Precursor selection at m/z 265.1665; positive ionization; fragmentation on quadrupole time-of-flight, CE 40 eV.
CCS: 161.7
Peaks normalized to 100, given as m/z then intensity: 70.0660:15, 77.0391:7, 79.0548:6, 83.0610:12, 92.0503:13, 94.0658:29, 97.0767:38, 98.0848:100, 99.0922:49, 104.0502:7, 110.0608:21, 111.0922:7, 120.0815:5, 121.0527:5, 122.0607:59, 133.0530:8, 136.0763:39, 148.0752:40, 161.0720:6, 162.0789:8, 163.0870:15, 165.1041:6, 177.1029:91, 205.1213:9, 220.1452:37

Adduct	[M+H]+
Candidate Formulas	C13H20N4O2 (+2.3 ppm), C12H25ClN2O2 (-4.7 ppm), C8H21ClN8 (+5.5 ppm), C12H24O6 (+7.3 ppm); 7 CHNOPSFCl formulas within 10 ppm
Formula	C13H20N4O2
Neutral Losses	CH3NO (formamide (or NH3 + CO)) to 220.1452
Smiles	C1CN(CC(N)=O)CCN1Cc1ccnc(OC)c1
Name	2-{4-[(2-methoxypyridin-4-yl)methyl]piperazin-1-yl}acetamide
